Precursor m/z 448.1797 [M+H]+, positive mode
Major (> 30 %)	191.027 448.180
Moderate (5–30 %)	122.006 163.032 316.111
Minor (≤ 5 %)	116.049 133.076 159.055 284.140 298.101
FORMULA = C24H25N5O2S
FRAGMENTS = 191.027 C9H7N2OS+, 163.032 C8H7N2S+, 159.055 C9H7N2O+
SMILES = Cc1ccccc1-c1noc(CC2CCCN(C(=O)c3cc(-c4cccs4)nn3C)C2)n1
INSTRUMENT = Orbitrap ID-X
COLLISION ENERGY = NCE 20/30/60 merged
